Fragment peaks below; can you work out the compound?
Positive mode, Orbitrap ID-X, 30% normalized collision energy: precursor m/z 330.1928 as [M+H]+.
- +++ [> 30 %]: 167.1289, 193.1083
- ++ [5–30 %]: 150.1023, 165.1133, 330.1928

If [M+H]+ is correct, the neutral compound is 330.1928 - 1.0073 = 329.1855 Da.
Elemental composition C17H23N5O2 (+1.1 ppm, RDBE 9), picked from 12 formulas within 5 ppm.
Annotated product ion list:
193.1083 C9H13N4O+, loss of C8H11NO
167.1289 C8H15N4+, loss of C9H9NO2
165.1133 C8H13N4+, loss of C9H11NO2
150.1023 C8H12N3+, loss of C9H12N2O2
Conclusion: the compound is c1ccc(OCC)c(NC(=O)NCc2cc(C)nc(N(C)C)n2)c1, formula C17H23N5O2.
